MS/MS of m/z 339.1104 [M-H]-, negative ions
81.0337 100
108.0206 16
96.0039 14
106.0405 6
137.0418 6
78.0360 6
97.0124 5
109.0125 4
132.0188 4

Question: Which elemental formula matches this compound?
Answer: C15H18F2N4OS
Question: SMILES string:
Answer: CCC1c2ccsc2CCN1C(=O)Nc1ccn(CC(F)F)n1
Question: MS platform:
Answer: Bruker timsTOF Pro 2
Question: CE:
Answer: 60 eV
Question: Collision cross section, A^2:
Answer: 183.6
